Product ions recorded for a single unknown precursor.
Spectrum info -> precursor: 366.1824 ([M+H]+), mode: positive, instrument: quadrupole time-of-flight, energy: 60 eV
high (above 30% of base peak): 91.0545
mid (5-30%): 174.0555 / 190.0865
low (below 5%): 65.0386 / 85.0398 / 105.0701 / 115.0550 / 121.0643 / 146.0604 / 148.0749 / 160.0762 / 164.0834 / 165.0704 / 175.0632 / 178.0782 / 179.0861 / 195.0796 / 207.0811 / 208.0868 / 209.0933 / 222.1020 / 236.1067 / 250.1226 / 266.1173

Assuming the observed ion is [M+H]+, M is 366.1824 - 1.0073 = 365.1751 Da.
Filtering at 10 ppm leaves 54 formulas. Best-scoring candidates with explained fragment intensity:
C19H28NO4P -1.3 ppm, 91%
C14H23N9OS +1.4 ppm, 93%
C20H28ClNO3 -1.8 ppm, 90%
C21H23N3O3 +3.2 ppm, 99%
C15H24N7O2P +6.1 ppm, 94%
C21H23N3O3 was retained as the molecular formula: +3.2 ppm, RDBE 12, best fragment agreement.
Consistent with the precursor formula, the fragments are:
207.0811 C15H11O+, loss of C6H13N3O2
190.0865 C11H12NO2+, loss of C10H12N2O
175.0632 C10H9NO2+, loss of C11H15N2O
91.0545 C7H7+, loss of C14H17N3O3; benzyl/tropylium
Putative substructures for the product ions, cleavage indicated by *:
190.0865 *C1c2cc(OC)c(OC)cc2CCN1*
91.0545 *C(*)c1ccccc1
Record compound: 6,7-dimethoxy-2-[(5-methyl-1,3,4-oxadiazol-2-yl)methyl]-1-phenyl-1,2,3,4-tetrahydroisoquinoline [C21H23N3O3] COc1cc2c(cc1OC)C(c1ccccc1)N(Cc1nnc(C)o1)CC2
